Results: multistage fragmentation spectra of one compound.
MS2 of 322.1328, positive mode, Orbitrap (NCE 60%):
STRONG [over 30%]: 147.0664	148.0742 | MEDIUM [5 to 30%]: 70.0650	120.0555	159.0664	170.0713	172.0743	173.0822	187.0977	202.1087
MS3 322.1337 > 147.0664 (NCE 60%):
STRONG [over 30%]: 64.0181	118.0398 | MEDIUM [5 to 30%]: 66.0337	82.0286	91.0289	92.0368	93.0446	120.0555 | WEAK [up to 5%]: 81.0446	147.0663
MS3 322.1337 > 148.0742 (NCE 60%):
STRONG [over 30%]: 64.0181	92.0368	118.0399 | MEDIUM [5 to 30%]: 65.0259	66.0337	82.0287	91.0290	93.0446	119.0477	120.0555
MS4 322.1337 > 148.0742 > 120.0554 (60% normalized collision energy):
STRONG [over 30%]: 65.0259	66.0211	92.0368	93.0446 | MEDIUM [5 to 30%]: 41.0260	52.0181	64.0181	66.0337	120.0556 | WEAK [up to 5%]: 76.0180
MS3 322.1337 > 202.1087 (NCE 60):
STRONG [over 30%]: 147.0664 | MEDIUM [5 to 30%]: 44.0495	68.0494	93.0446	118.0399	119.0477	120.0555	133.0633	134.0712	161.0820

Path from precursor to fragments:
C14H20N5O2S+ -(C7H13NO2S)-> C7H7N4+
C14H20N5O2S+ -(C7H12NO2S)-> C7H8N4+ -(CH2N)-> C6H6N3+
C14H20N5O2S+ -(C4H8O2S)-> C10H12N5+
What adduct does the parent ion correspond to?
[M+H]+
Chemical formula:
C14H19N5O2S
Which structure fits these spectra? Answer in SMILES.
CN(C1CCN(c2ncnc3[nH]ccc23)C1)S(=O)(=O)C1CC1
